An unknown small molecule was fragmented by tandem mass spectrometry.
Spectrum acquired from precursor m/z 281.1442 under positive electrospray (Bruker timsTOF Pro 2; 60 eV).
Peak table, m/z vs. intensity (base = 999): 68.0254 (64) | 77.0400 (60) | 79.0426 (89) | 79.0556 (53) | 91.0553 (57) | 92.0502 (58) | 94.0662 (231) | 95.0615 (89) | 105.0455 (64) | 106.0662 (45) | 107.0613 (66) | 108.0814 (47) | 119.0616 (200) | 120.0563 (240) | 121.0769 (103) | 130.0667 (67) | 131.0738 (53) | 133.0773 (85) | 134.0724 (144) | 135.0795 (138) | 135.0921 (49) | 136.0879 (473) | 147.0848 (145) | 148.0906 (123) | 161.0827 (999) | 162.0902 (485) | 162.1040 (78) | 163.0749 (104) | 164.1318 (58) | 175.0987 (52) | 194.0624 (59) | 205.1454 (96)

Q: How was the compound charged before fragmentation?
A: [M+H]+
Q: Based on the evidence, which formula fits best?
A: C13H20N4OS
Q: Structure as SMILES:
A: CCCCc1c(C)nc2nc(SCCO)nn2c1C
